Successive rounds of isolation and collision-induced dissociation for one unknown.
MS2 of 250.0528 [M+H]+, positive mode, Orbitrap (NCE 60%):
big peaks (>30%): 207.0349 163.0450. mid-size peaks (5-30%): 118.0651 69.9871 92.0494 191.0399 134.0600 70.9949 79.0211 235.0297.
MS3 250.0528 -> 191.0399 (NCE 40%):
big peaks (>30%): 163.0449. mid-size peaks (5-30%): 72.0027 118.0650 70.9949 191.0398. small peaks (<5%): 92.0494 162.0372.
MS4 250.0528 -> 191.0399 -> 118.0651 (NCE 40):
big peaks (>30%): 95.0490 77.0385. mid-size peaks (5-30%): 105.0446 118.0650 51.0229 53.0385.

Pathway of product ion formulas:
C12H12NO3S+ -(C2H3O2)-> C10H9NOS+
FORMULA: C12H11NO3S
SMILES: COc1ccc(-c2nc(C)c(C(=O)O)s2)cc1
